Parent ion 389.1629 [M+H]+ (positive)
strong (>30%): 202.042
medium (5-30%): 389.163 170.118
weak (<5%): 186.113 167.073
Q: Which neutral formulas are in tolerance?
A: C21H25ClN2O3 (+0.7 ppm), C20H25N2O4P (+1.1 ppm), C10H23F2N8O4P (+2.1 ppm), C15H26ClN6O2P (+3.3 ppm); 53 CHNOPSFCl formulas within 5 ppm
Q: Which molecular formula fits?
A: C21H25ClN2O3
Q: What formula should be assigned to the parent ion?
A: C21H26ClN2O3+
Q: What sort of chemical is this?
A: Benzenoids > Benzene and substituted derivatives > Benzylethers
Q: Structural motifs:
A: carboxylic acid, tertiary amine, benzene ring, pyridine, piperidine, aryl chloride
Q: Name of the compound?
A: Bepotastine
Q: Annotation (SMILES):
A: Clc1ccc(C(OC2CCN(CCCC(=O)O)CC2)c2ccccn2)cc1
Q: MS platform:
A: Orbitrap ID-X
Q: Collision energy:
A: 20% (normalized)
